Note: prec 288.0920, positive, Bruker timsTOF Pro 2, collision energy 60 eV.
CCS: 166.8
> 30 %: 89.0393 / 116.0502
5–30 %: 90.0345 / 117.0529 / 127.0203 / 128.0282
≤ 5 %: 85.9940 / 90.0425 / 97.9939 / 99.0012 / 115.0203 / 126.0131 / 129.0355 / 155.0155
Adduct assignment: [M+H]+
Formula: C13H13N5OS
Fragment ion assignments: 128.0282 C4H6N3S+, 116.0502 C8H6N+, 89.0393 C7H5+
How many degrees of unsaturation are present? 10
Identify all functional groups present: amide, nitrile, thioether, benzene ring
Please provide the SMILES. Cc1nnc(SCc2ccc(C#N)cc2)n1CC(N)=O
